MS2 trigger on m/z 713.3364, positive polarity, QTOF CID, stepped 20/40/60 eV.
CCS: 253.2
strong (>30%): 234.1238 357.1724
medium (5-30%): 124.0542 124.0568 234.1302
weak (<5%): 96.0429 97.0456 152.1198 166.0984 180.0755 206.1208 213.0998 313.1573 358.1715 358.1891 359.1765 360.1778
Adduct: [2M+H]+
Formula: C19H21FN4O2
Fragments: 357.1724 C19H22FN4O2+, 234.1238 C12H16N3O2+, 124.0542 C7H7FN+
Smiles: O=C(C1CC(=O)N(c2ccccc2F)C1)N1CCC(c2ccn[nH]2)CC1
